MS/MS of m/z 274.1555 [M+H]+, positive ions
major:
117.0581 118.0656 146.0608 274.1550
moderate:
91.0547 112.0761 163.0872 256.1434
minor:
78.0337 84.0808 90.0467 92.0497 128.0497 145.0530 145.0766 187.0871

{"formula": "C15H19N3O2", "neutral_losses": "H2O (water) to 256.1434", "diagnostic_ions": "84.0808 = tetrahydropyridinium (piperidine type)", "smiles": "CC1NC(=O)CCC1NC(=O)c1cccnc1C1CC1", "instrument": "Bruker timsTOF Pro 2", "collision_energy": "20/40/60 eV combined", "ccs": "166.5"}
